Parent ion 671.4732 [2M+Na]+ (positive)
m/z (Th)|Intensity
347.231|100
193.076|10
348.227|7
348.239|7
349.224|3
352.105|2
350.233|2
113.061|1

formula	C18H32N2O3
fragments	347.231 C18H32N2NaO3+
rdbe	4
smiles	CCCC(=O)N1CCC(NC(=O)C(CC)OC2CCCC2)CC1
instrument	Bruker timsTOF Pro 2
collision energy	60 eV
ccs	266.0
